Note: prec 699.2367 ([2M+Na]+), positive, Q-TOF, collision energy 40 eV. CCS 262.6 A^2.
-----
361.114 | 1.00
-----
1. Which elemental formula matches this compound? C17H17F3N2O2
